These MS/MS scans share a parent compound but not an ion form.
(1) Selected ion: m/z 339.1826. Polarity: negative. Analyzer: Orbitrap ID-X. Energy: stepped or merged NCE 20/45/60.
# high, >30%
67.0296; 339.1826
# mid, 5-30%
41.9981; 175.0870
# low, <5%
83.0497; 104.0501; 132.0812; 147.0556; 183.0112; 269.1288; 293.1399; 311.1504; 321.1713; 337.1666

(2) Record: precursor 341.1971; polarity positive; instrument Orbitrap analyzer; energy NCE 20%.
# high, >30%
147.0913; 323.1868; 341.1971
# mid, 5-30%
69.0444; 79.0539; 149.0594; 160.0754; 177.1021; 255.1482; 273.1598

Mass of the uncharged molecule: 340.1899 from 339.1826 as [M-H]-, 340.1898 from 341.1971 as [M+H]+.
1. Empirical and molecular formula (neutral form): C19H24N4O2
2. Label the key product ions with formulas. from the [M-H]- precursor, 175.0870 C10H11N2O-; 132.0812 C9H10N-; 104.0501 C7H6N-; 67.0296 C3H3N2-; 41.9981 CNO-
3. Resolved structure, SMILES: OC1CC(Cn2cccn2)CC1NC(=O)c1ccc(C2CCC2)nc1
